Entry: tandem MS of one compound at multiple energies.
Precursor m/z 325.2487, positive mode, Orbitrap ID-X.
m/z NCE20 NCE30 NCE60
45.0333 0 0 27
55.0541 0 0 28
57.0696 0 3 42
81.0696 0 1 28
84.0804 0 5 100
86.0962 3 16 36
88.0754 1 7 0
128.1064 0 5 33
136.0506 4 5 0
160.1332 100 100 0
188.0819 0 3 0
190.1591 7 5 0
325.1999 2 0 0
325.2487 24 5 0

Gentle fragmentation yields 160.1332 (C8H18NO2+) as the main ion, while stronger fragmentation makes 84.0804 (C5H10N+) the main ion.
Which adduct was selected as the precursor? [M+H]+. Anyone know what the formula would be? C18H32N2O3. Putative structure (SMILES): COCC1CN(C(=O)NCC2(C3CCC3)CCC2)CC(C)(C)O1.
